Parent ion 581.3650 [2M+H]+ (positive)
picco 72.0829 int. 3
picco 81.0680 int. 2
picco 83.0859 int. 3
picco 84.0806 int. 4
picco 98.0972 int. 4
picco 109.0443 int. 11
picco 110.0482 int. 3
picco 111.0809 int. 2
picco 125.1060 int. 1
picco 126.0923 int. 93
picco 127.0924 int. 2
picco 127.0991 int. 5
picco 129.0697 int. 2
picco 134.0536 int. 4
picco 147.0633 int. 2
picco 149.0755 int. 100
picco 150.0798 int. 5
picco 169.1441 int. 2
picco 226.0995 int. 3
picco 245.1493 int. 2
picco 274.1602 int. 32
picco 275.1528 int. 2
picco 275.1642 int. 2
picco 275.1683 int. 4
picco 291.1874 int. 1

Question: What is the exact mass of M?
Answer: 290.1794
Question: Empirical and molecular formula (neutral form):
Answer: C17H23FN2O
Question: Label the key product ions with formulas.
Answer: 274.1602 C17H21FNO+, 149.0755 C10H10F+, 126.0923 C7H12NO+, 109.0443 C7H6F+, 98.0972 C6H12N+
Question: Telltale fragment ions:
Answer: 109.0443 = fluorobenzyl, 84.0806 = tetrahydropyridinium (piperidine type)
Question: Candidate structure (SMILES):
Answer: CC1(C)NC(=O)CCC1NC1CC(c2cccc(F)c2)C1
Question: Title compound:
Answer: 5-{[3-(3-fluorophenyl)cyclobutyl]amino}-6,6-dimethylpiperidin-2-one
Question: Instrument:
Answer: Bruker timsTOF Pro 2
Question: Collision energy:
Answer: 60 eV
Question: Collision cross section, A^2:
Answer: 236.6
